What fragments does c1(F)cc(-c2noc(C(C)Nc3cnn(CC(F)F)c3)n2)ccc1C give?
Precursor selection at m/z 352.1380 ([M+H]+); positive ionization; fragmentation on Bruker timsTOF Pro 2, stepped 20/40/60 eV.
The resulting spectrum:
82.053	4	C4H6N2+
83.061	9	C4H7N2+
86.041	3
109.045	10	C7H6F+
127.067	9
134.072	7	C7H8N3+
147.073	3
149.052	7	C8H6FN2+
154.078	5	C7H9FN3+
174.084	100
177.046	12	C9H6FN2O+
352.139	44	C16H17F3N5O+
CCS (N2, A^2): 187.7
